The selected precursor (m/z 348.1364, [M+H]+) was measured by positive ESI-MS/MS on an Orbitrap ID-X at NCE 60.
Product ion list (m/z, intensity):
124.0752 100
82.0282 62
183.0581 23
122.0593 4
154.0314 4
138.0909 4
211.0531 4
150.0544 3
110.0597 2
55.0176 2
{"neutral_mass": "347.1304", "precursor_ion": "C17H22N3O3S+", "fragments": "211.0531 C9H11N2O2S+, 183.0581 C8H11N2OS+, 154.0314 C7H8NOS+, 138.0909 C8H12NO+, 124.0752 C7H10NO+, 122.0593 C7H8NO+", "formula": "C17H21N3O3S", "rdbe": "9", "groups": "amide; thioether; benzene ring; pyrimidine", "smiles": "c1cc(NC(=O)CSc2nc(=O)cc(CCC)[nH]2)ccc1OCC"}
